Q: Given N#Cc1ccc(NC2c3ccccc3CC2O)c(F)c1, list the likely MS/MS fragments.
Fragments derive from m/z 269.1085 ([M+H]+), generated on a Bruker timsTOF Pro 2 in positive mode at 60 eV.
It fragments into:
>30% at m/z 77.039 [C6H5+]	90.034 [C6H4N+]	79.054 [C6H7+]	83.030	105.070 [C8H9+]	110.040 [C6H5FN+]	137.052 [C7H6FN2+]	103.055 [C8H7+].
5-30% at m/z 115.055	91.054 [C7H7+]	117.045 [C7H5N2+]	136.043 [C7H5FN2+].
<5% at m/z 91.057	117.049	133.063 [C9H9O+].
Collision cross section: 165.7
